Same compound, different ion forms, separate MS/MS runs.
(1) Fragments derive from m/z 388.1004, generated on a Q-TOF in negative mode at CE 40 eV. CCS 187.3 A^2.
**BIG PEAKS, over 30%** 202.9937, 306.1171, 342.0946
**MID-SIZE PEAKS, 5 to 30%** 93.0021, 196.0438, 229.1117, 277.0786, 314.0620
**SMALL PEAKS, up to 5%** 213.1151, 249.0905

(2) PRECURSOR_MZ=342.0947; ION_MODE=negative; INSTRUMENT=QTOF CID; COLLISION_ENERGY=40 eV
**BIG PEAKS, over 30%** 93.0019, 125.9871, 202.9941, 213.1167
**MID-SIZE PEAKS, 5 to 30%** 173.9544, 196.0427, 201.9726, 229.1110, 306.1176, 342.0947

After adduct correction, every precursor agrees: 343.1022 from 388.1004 as [M+HCOO]-, 343.1020 from 342.0947 as [M-H]-.
Question: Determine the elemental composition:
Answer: C16H22ClNO3S
Question: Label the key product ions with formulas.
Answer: from the [M+HCOO]- precursor, 342.0946 C16H21ClNO3S-, 314.0620 C14H17ClNO3S-, 306.1171 C16H20NO3S-, 202.9937 C8H8ClO2S-, 196.0438 C9H10NO2S-
Question: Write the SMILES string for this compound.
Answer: C(NC(=O)C1(CCC)CC1)c1cc(Cl)cc(S(=O)(=O)CC)c1
